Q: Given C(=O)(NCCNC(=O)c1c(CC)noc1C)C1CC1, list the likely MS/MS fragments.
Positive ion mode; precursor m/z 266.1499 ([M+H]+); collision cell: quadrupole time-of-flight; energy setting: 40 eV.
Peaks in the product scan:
mz <- c(68.013, 69.034, 96.045, 109.040, 111.055, 111.092, 112.040, 112.076, 138.056, 153.066, 181.098)
int <- c(100.0, 29.4, 81.2, 4.6, 15.5, 15.8, 8.5, 30.2, 26.5, 60.6, 26.4)
annotation <- c("C3H2NO+", "C4H5O+", "C5H6NO+", "C5H5N2O+", "C5H7N2O+", "C6H11N2+", "C5H6NO2+", "C6H10NO+", "C7H8NO2+", "C7H9N2O2+", "C9H13N2O2+")
